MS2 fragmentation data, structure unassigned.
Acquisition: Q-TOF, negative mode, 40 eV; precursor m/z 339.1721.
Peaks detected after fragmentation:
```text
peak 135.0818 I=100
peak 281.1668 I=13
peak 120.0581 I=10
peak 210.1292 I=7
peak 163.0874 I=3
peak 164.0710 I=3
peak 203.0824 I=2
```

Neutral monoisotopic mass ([M-H]-): 339.1721 + 1.0073 = 340.1794 Da
Q: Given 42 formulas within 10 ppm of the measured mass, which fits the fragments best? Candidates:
C20H24N2O3 +2.0 ppm, 100%
C14H25N6O2P +5.0 ppm, 100%
C13H21FN8O2 +6.5 ppm, 100%
Coverage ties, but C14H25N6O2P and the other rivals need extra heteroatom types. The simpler C20H24N2O3 is right (+2.0 ppm; RDBE 10).
Top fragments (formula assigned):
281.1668 C18H21N2O-, loss of C2H2O2
210.1292 C15H16N-, loss of C5H7NO3
135.0818 C9H11O-, loss of C11H12N2O2
120.0581 C8H8O-, loss of C12H15N2O2
Each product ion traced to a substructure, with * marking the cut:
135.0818 *Oc1cc(C)ccc1CC
The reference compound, CCNC(=O)c1cccc(NC(=O)COc2cc(C)ccc2CC)c1, has the formula C20H24N2O3.
Isomers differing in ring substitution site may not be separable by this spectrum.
